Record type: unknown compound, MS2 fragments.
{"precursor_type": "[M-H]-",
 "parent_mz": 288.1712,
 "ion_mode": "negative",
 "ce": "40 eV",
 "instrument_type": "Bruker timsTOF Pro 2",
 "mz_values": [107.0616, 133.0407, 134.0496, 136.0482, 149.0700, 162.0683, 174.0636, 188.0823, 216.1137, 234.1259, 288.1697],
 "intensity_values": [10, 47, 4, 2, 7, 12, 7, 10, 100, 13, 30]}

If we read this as [M-H]-, the neutral should be 288.1712 + 1.0073 = 289.1785 Da.
Candidate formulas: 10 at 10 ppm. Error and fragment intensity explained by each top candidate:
C16H23N3O2 -1.9 ppm, 92%
C9H20FN9O +3.4 ppm, 67%
C14H22F3N3 +6.5 ppm, 62%
C12H19N9 +7.4 ppm, 82%
C14H28NO3P -7.6 ppm, 61%
Peak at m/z 234.1259: consistent with C12H16N3O2- from C16H23N3O2, impossible for C12H19N9.
Top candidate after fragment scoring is C16H23N3O2 at -1.9 ppm with RDBE 7.
Taking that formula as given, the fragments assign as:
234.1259 C12H16N3O2-, loss of C4H6
216.1137 C12H14N3O-, loss of C4H8O
188.0823 C10H10N3O-, loss of C6H12O
162.0683 C8H8N3O-, loss of C8H14O
134.0496 C7H6N2O-, loss of C9H16NO
133.0407 C7H5N2O-, loss of C9H17NO
107.0616 C6H7N2-, loss of C10H15NO2
Conclusion: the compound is O=C(c1c[nH]nc1C1CC1)N1CCCC(OCC2CC2)C1, formula C16H23N3O2.
